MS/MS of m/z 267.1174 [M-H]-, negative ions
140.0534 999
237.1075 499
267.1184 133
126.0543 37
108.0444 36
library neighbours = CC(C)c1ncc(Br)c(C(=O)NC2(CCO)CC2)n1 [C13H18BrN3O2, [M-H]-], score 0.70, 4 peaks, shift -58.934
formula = C13H20N2O2S
precursor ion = C13H19N2O2S-
fragments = 237.1075 C12H17N2OS-, 140.0534 C7H10NS-, 108.0444 C6H6NO-
neutral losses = CH2O (formaldehyde) to 237.1075
smiles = CC(C)(C)c1ncc(C(=O)NC2(CCO)CC2)s1
instrument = Bruker timsTOF Pro 2
collision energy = 20 eV
ccs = 180.7
